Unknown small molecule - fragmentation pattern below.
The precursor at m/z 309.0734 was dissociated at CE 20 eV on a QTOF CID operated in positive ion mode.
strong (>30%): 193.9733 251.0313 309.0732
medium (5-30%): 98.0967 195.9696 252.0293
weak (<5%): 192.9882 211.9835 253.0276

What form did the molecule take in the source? [M+H]+. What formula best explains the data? C14H16N2O2S2. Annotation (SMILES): CC1CN(C(=O)c2csc(-c3ccsc3)n2)C(C)CO1.
